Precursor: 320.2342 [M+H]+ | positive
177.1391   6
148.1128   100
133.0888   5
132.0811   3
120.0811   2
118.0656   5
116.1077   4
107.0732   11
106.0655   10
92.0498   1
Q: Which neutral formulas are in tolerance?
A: C16H34NO3P (-2.2 ppm), C18H29N3O2 (+3.0 ppm), C15H33N3O2S (-7.6 ppm), C11H26FN9O (+7.8 ppm), C23H29N (-9.6 ppm); 10 CHNOPSFCl formulas within 10 ppm
Q: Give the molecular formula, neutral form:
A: C18H29N3O2
Q: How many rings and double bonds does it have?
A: 6
Q: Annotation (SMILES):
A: Cc1cccnc1C(NCC(=O)N1CC(C)OC(C)C1)C(C)C
Q: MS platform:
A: Bruker timsTOF Pro 2
Q: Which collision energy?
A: 40 eV
Q: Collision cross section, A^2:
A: 184.0
